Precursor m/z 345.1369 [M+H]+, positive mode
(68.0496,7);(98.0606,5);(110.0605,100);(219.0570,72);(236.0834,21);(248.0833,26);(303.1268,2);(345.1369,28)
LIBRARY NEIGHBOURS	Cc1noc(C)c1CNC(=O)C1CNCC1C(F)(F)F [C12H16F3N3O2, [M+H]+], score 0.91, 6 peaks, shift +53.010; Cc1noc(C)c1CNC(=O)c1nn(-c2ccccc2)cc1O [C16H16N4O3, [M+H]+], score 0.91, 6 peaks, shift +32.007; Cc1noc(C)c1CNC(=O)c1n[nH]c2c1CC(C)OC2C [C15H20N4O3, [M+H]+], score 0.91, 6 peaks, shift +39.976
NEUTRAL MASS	344.1285
FORMULA	C17H17FN4O3
PRECURSOR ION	C17H18FN4O3+
SMILES	Cc1cc(F)ccc1-n1cc(O)c(C(=O)NCc2c(C)noc2C)n1
NAME	N-[(3,5-dimethyl-1,2-oxazol-4-yl)methyl]-1-(4-fluoro-2-methylphenyl)-4-hydroxy-1H-pyrazole-3-carboxamide
INSTRUMENT	Bruker timsTOF Pro 2
COLLISION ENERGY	20 eV
CCS	189.4
